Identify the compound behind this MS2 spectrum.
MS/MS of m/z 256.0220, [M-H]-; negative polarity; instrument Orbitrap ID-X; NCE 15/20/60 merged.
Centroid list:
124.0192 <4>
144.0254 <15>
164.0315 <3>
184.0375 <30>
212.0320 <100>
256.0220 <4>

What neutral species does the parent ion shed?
CO2 (carbon dioxide) to 212.0320
What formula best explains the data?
C11H6F3NO3
Candidate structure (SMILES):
O=C(O)c1ncoc1-c1cccc(C(F)(F)F)c1
